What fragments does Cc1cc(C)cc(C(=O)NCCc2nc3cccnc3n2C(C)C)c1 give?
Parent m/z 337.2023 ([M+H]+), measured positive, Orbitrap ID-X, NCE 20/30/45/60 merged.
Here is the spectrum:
69.033	4
105.069	5
123.080	4
133.064	18
146.071	100
188.118	44
226.134	5
269.176	20
295.155	11
337.202	80
